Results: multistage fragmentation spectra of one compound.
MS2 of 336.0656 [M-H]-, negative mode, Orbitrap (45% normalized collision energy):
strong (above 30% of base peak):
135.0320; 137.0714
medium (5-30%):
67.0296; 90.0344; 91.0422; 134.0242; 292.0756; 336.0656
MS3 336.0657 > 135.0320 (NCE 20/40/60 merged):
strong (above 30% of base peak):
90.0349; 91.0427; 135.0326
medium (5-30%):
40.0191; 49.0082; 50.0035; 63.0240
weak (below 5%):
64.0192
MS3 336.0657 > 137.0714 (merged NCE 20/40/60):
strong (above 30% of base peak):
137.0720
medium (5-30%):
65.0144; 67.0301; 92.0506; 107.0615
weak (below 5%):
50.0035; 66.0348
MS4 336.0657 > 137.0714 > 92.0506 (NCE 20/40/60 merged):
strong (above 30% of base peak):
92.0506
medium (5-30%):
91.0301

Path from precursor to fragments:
C14H14N3O5S- -(C7H9N2O3S)-> C7H5NO2-
C14H14N3O5S- -(C7H5NO4S)-> C7H9N2O- -(CH3NO)-> C6H6N-
Neutral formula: C14H15N3O5S
Inferred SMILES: O=C(O)c1ccc(NS(=O)(=O)c2cnn(C3CCOC3)c2)cc1
